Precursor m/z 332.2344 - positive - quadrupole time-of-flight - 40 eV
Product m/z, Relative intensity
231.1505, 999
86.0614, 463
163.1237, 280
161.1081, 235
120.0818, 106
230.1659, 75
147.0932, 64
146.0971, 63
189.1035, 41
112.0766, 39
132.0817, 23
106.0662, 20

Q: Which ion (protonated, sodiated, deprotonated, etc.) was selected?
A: [M+H]+
Q: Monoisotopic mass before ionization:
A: 331.2260
Q: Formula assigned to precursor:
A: C19H30N3O2+
Q: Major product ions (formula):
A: 231.1505 C14H19N2O+, 163.1237 C10H15N2+, 86.0614 C4H8NO+
Q: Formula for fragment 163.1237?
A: C10H15N2+
Q: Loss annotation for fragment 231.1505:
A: C5H11NO
Q: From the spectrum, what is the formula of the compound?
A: C19H29N3O2
Q: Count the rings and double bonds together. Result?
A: 7
Q: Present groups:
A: amide, aniline nitrogen, benzene ring, piperazine
Q: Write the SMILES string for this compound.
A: CCCCC(=O)NCCCC(=O)N1CCN(c2ccccc2)CC1
